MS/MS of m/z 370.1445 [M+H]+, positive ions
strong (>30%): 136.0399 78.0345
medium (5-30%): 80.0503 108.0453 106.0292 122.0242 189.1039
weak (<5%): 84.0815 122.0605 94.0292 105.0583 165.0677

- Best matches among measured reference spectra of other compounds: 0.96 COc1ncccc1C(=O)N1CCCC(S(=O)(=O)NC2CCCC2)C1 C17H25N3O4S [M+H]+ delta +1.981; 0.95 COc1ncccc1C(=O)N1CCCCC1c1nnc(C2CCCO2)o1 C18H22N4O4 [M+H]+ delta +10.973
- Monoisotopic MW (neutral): 369.1358
- Possible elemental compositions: C16H29ClFNOS2 (+2.5 ppm), C12H23N3O10 (-3.0 ppm), C16H23N3O5S (+3.7 ppm), C10H24N7O4PS (+6.5 ppm); 85 CHNOPSFCl formulas within 10 ppm
- Which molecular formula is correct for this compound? C16H23N3O5S
- Functional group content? amide, methoxy, sulfonamide, pyridine, piperidine, morpholine
- Propose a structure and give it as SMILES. O=S(=O)(C1CCCN(C(=O)c2cccnc2OC)C1)N1CCOCC1
- Instrument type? Bruker timsTOF Pro 2
- CE: 60 eV
- Collision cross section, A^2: 181.8
